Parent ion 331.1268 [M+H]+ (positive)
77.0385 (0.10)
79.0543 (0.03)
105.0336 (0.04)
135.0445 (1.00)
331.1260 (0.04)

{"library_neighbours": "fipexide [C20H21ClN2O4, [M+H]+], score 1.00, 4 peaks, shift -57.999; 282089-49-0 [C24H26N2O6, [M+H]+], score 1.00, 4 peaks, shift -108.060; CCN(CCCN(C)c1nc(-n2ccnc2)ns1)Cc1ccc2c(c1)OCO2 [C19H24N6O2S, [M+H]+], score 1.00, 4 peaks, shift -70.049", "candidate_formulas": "C15H17F3N2O3 (+1.2 ppm), C18H16F2N2O2 (+4.7 ppm), C8H14F4N8O2 (+5.9 ppm), C8H23ClN8S2 (+5.9 ppm); 65 CHNOPSFCl formulas within 10 ppm", "formula": "C15H17F3N2O3", "diagnostic_ions": "135.0445 = methylenedioxybenzyl or methoxybenzoyl, 77.0385 = phenyl", "smiles": "CN(Cc1ccc2c(c1)OCO2)C(=O)C1CNCC1C(F)(F)F", "instrument": "Bruker timsTOF Pro 2", "collision_energy": "stepped 20/40/60 eV", "ccs": "170.9"}
